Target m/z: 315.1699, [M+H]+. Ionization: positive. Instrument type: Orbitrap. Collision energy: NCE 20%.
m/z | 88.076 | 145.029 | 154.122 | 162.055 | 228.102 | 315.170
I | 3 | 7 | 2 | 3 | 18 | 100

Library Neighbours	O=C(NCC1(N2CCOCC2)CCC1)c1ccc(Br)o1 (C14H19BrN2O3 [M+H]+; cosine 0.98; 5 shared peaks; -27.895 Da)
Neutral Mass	314.1630
Formula	C18H22N2O3
Rdbe	9
Smiles	C1COCCN1C1(CNC(=O)c2cc3ccccc3o2)CCC1
